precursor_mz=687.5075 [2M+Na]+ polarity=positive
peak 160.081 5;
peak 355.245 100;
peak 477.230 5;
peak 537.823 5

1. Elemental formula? C19H32N4O
2. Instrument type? Bruker timsTOF Pro 2
3. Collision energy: 20/40/60 eV combined
4. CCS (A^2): 283.6
